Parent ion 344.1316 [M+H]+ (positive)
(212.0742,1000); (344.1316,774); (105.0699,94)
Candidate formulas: C19H21NO3S (+0.3 ppm), C19H19ClFN3 (-2.4 ppm), C20H14FN5 (+2.9 ppm); 30 CHNOPSFCl formulas within 5 ppm. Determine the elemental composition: C19H21NO3S. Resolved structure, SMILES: Cc1cccc(CC(=O)N2CCC(S(=O)(=O)c3ccccc3)C2)c1. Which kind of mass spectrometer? Orbitrap ID-X. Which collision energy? 20% (normalized).
